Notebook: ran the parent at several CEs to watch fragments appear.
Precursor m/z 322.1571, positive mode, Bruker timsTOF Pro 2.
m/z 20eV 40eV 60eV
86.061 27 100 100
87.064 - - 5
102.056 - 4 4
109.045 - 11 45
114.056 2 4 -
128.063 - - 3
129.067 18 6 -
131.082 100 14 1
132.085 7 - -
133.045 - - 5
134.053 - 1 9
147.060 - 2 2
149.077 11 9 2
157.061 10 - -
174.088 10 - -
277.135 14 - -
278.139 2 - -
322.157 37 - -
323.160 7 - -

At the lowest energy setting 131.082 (C5H11N2O2+) is the base peak; at the highest, 86.061 (C4H8NO+) is.
{"adduct": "[M+H]+", "fragments": "277.135 C15H18FN2O2+, 149.077 C10H10F+, 131.082 C5H11N2O2+, 129.067 C5H9N2O2+, 109.045 C7H6F+, 86.061 C4H8NO+", "formula": "C16H20FN3O3", "smiles": "NC(=O)C1CN(C(=O)NC2CC(c3cccc(F)c3)C2)CCO1"}
